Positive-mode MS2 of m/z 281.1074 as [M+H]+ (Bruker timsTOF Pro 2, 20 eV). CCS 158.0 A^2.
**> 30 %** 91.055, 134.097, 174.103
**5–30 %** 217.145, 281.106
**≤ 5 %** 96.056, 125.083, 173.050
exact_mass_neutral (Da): 280.0994
Ion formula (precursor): C12H17N4O2S+
Based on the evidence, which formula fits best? C12H16N4O2S
Name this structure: N-methyl-N-[(1-methyl-1H-1,2,4-triazol-5-yl)methyl]-1-phenylmethanesulfonamide
Tentative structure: n1(C)ncnc1CN(C)S(=O)(=O)Cc1ccccc1
